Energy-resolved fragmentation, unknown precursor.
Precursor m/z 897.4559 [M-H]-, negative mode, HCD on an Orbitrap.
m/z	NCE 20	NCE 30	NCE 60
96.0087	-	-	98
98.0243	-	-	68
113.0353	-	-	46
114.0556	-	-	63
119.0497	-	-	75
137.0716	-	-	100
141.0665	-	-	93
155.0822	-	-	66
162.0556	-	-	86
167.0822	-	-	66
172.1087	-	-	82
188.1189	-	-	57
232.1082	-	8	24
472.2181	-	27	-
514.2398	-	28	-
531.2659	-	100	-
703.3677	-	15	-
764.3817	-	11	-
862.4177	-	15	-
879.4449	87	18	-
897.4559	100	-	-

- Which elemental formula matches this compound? C41H62N12O11
- Compound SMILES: CCC(C)C(NC(=O)C(Cc1ccc(O)cc1)NC(=O)C(NC(=O)C(CCCN=C(N)N)NC(=O)C(N)CC(=O)O)C(C)C)C(=O)NC(Cc1cnc[nH]1)C(=O)N1CCCC1C(=O)O
- Name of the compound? Angiotensin (1-7)
